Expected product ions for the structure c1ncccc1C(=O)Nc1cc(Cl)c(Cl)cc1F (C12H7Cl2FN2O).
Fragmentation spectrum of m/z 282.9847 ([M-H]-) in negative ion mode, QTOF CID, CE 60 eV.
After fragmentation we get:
moz 78.034, intensity 3
moz 98.964, intensity 12
moz 121.980, intensity 28
moz 149.975, intensity 100
moz 185.951, intensity 12
moz 209.952, intensity 15
CCS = 155.2
